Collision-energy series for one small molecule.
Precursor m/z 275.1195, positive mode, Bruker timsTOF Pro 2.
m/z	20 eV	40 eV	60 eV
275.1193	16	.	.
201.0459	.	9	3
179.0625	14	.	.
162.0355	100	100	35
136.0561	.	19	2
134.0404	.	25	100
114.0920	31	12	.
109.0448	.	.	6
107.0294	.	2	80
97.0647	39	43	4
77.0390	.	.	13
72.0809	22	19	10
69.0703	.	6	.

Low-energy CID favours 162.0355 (C9H5FNO+), whereas high-energy CID favours 134.0404 (C8H5FN+).
1. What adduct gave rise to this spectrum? [M+H-CH3OH]+
2. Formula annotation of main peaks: 179.0625 C9H8FN2O+; 162.0355 C9H5FNO+; 136.0561 C8H7FN+; 134.0404 C8H5FN+; 114.0920 C6H12NO+; 97.0647 C6H9O+; 77.0390 C6H5+; 72.0809 C4H10N+
3. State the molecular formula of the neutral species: C16H19FN2O3
4. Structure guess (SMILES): CCC(C)(CC(=O)OC)NC(=O)c1c[nH]c2cc(F)ccc12
